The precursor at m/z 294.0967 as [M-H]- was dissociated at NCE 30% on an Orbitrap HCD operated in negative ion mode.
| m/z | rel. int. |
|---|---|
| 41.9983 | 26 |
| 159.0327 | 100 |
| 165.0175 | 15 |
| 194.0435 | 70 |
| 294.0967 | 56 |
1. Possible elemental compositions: C10H19ClFN5S (+2.0 ppm), C12H16F3NO4 (+2.8 ppm), C8H18FN7S2 (-3.2 ppm); 13 CHNOPSFCl formulas within 5 ppm
2. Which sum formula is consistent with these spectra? C12H16F3NO4
3. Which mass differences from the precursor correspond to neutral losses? C5H8O2 (a Boc group, as isobutene + CO2) to 194.0435
4. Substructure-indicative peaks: 41.9983 = cyanate
5. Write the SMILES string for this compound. CC(C)(C)OC(=O)N1CCC(=O)C(C(=O)C(F)(F)F)C1
